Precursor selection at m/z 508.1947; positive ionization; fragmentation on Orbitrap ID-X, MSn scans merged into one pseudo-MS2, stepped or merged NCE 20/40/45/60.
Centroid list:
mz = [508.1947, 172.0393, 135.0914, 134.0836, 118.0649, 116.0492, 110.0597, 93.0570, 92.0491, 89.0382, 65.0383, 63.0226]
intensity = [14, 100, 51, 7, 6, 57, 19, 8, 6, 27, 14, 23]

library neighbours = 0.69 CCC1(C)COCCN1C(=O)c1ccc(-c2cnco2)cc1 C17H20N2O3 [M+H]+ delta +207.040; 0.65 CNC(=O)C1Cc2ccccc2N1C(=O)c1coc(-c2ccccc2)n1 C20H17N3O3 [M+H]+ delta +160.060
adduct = [M+H]+
neutral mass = 507.1882
candidate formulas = C21H34FN3O6S2 (+0.2 ppm), C27H24F3N5O2 (-1.6 ppm), C21H35Cl2F4N3S (+1.8 ppm), C14H31F6N7O2S2 (-2.1 ppm), C16H36Cl2FN9S2 (-4.3 ppm); 152 CHNOPSFCl formulas within 5 ppm
formula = C27H24F3N5O2
precursor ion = C27H25F3N5O2+
fragments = 172.0393 C10H6NO2+, 135.0914 C8H11N2+, 116.0492 C8H6N+, 65.0383 C5H5+, 63.0226 C5H3+
class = Benzene and substituted derivatives / Anilides
smiles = O=C(Nc1cc(C(F)(F)F)ccc1N1CCN(Cc2ccccn2)CC1)c1ccc(-c2ccncc2)o1
name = SPHINX31
